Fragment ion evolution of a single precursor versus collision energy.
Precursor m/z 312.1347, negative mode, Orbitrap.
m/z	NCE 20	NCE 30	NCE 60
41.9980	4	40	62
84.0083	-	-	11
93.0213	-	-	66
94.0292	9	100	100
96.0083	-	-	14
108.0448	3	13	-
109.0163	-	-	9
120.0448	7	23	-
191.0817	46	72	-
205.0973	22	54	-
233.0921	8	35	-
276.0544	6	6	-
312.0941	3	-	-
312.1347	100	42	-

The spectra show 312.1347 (C17H18N3O3-) as the strongest signal at low energy, with 94.0292 (C5H4NO-) taking its place at high energy.
Question: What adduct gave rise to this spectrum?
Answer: [M-H]-
Question: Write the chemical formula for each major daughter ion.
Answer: 233.0921 C12H13N2O3-, 205.0973 C11H13N2O2-, 191.0817 C10H11N2O2-, 120.0448 C7H6NO-, 108.0448 C6H6NO-, 94.0292 C5H4NO-, 41.9980 CNO-
Question: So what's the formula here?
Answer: C17H19N3O3
Question: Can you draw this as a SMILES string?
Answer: O=C(NCC(O)c1ccccn1)c1ccnc(OCC2CC2)c1
